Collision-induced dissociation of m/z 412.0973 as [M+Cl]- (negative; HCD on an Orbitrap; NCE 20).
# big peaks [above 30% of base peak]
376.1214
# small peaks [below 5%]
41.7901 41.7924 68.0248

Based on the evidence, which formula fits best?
C20H16FN5O2
What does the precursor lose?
ClH (hydrogen chloride) to 376.1214
What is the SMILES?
O=C(CCn1ccnn1)Nc1ccc(Oc2ccc(F)cc2)c2ccncc12
